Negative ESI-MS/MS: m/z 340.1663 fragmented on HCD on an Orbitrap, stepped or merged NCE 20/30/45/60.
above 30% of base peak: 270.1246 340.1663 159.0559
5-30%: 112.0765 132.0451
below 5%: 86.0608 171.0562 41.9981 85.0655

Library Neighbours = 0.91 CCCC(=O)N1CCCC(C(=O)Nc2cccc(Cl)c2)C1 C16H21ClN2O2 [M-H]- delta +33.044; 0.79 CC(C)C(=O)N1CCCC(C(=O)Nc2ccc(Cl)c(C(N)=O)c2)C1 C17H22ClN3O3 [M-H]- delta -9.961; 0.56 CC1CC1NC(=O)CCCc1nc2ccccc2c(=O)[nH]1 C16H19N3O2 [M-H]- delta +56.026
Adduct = [M-H]-
Formula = C19H23N3O3
Precursor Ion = C19H22N3O3-
Fragments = 270.1246 C15H16N3O2-; 159.0559 C9H7N2O-; 112.0765 C6H10NO-
Diagnostic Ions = 41.9981 = cyanate
Smiles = CCCC(=O)N1CCCC(C(=O)Nc2cccc3c(=O)[nH]ccc23)C1
